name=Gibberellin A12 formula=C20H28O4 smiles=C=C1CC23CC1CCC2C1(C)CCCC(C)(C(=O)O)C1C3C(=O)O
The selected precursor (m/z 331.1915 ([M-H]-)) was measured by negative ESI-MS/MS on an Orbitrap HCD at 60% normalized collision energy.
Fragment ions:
above 30% of base peak: 269.1902 [C19H25O-]	313.1794 [C20H25O3-]	331.1895 [C20H27O4-]	201.1277 [C14H17O-]	287.2002 [C19H27O2-]
